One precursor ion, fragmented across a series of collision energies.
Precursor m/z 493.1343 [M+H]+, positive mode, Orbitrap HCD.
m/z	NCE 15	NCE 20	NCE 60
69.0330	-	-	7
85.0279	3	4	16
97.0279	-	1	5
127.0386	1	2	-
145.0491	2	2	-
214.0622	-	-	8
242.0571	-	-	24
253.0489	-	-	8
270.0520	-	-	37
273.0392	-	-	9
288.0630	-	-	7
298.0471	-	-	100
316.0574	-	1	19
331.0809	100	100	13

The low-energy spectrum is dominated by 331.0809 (C17H15O7+), the high-energy spectrum by 298.0471 (C16H10O6+).
{"fragments": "331.0809 C17H15O7+, 316.0574 C16H12O7+, 298.0471 C16H10O6+, 270.0520 C15H10O5+, 85.0279 C4H5O2+", "formula": "C23H24O12", "class": "Benzenoids > Anthracenes", "name": "3-(beta-D-Glucopyranosyloxy)-1,7-dihydroxy-2,8-dimethoxy-6-methyl-9,10-anthracenedione", "smiles": "COc1c(OC2OC(CO)C(O)C(O)C2O)cc2c(c1O)C(=O)c1c(cc(C)c(O)c1OC)C2=O"}
